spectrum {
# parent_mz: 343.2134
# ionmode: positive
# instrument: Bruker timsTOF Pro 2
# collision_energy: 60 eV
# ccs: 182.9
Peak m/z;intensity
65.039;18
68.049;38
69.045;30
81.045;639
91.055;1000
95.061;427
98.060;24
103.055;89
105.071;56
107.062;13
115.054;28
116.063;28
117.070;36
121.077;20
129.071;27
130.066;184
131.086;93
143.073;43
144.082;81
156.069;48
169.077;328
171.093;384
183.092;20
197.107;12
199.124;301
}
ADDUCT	[M+H]+
FORMULA	C19H26N4O2
SMILES	O=C(NCc1nccn1CCCc1ccccc1)NCC1CCCO1
